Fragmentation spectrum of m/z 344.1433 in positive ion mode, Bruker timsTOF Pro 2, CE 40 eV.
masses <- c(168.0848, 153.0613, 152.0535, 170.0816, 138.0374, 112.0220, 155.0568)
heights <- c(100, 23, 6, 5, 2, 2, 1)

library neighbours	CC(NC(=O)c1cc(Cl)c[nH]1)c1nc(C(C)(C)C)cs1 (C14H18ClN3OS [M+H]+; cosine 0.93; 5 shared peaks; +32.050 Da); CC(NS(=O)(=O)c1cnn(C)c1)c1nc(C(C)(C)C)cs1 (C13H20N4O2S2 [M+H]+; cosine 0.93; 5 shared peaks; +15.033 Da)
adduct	[M+H]+
candidate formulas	C18H21N3O2S (+1.7 ppm), C15H20ClF2N5 (-4.4 ppm), C12H26ClN3O4S (+8.1 ppm), C15H22ClF4NO (+10.0 ppm); 59 CHNOPSFCl formulas within 10 ppm
formula	C18H21N3O2S
fragments	168.0848 C9H14NS+, 153.0613 C8H11NS+, 152.0535 C8H10NS+
groups	amide, nitrile, benzene ring, thiazole
name	N-[1-(4-tert-butyl-1,3-thiazol-2-yl)ethyl]-2-(4-cyanophenoxy)acetamide
smiles	CC(NC(=O)COc1ccc(C#N)cc1)c1nc(C(C)(C)C)cs1
